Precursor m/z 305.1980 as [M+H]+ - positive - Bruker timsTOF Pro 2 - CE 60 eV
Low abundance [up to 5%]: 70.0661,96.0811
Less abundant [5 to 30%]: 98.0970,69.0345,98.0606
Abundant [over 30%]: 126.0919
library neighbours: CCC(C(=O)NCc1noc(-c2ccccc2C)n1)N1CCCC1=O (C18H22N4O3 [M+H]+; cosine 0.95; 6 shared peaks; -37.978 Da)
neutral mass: 304.1899
candidate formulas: C16H24N4O2 (+2.6 ppm), C16H32OS2 (+4.2 ppm), C11H22F2N8 (-9.3 ppm); 12 CHNOPSFCl formulas within 10 ppm
formula: C16H24N4O2
fragments: 126.0919 C7H12NO+, 98.0970 C6H12N+, 98.0606 C5H8NO+, 69.0345 C4H5O+
smiles: CCC(C(=O)N(C)c1cccnc1N(C)C)N1CCCC1=O
